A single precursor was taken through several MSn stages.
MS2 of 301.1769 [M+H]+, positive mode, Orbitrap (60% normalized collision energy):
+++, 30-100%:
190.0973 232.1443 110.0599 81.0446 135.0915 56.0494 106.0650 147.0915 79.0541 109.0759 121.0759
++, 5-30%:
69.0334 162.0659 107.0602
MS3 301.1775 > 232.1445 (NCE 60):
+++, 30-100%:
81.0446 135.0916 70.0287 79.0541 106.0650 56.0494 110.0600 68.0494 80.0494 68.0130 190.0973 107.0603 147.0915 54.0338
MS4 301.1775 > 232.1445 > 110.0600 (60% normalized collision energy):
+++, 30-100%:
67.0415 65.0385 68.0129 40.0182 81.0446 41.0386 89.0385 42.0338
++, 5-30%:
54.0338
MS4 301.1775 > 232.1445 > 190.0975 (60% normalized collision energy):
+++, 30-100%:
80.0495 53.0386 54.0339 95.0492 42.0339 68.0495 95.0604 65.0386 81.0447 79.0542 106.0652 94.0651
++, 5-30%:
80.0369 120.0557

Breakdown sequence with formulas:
C15H21N6O+ -(C2H3N3)-> C13H18N3O+ -(C7H10N2)-> C6H8NO+
C15H21N6O+ -(C2H3N3)-> C13H18N3O+ -(C3H6)-> C10H12N3O+
{"formula": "C15H20N6O", "smiles": "O=C(CCCn1cncn1)N1CCn2nc(C3CC3)cc2C1"}
